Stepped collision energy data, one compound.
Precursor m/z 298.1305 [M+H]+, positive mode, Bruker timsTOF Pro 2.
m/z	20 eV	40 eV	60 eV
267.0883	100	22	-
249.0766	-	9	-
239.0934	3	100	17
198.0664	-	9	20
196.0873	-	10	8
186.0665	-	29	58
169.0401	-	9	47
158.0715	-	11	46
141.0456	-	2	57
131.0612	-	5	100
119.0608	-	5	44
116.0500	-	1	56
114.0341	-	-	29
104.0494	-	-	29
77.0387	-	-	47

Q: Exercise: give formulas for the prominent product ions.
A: 267.0883 C14H11N4O2+; 239.0934 C13H11N4O+; 77.0387 C6H5+
Q: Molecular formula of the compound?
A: C15H15N5O2
Q: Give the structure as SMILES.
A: CNC(=O)CCc1nc2c(cnn2-c2ccccc2)c(=O)[nH]1
